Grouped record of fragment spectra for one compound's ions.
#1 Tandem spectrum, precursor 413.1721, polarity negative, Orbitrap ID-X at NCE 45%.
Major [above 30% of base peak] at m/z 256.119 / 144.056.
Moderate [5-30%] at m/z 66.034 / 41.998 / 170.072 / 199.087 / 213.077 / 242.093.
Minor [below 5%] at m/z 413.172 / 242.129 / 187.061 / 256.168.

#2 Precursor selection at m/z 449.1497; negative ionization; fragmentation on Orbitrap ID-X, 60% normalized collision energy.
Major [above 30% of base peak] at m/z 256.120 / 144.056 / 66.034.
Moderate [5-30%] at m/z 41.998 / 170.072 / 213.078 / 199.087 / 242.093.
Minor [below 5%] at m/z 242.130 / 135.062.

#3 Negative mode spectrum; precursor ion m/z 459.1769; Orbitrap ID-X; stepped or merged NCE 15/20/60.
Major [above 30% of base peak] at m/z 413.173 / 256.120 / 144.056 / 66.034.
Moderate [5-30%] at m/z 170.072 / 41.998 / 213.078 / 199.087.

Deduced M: 414.1794 from 413.1721 as [M-H]-, 414.1803 from 449.1497 as [M+Cl]-, 414.1787 from 459.1769 as [M+HCOO]-.
1. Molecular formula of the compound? C23H22N6O2
2. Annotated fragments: from the [M+Cl]- precursor, 256.120 C13H14N5O-, 213.078 C11H9N4O-, 144.056 C8H6N3-, 66.034 C4H4N-, 41.998 CNO-
3. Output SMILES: O=C(Cc1c[nH]c2ccccc12)N1CCN(C(=O)c2cc(-c3ccncc3)n[nH]2)CC1
4. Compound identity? 2-(1H-INDOL-3-YL)-1-{4-[5-(PYRIDIN-4-YL)-1H-PYRAZOLE-3-CARBONYL]PIPERAZIN-1-YL}ETHAN-1-ONE
